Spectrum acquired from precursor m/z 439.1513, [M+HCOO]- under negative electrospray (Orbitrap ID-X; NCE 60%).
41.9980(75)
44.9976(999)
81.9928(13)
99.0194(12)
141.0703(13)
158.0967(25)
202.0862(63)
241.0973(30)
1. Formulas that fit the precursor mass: C13H24FN6O5P (+0.3 ppm), C22H22N2O5 (+0.6 ppm), C16H23N6O4P (+3.2 ppm), C23H23FN2OS (+4.0 ppm); 66 CHNOPSFCl formulas within 5 ppm
2. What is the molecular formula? C22H22N2O5
3. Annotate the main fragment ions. 241.0973 C14H13N2O2-; 44.9976 CHO2-; 41.9980 CNO-
4. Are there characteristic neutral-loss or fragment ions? 41.9980 = cyanate
5. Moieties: lactone, amide, carbamate, benzene ring, piperidine
6. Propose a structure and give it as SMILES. O=C(NCC(=O)N1CCC2(CC1)OC(=O)c1ccccc12)OCc1ccccc1
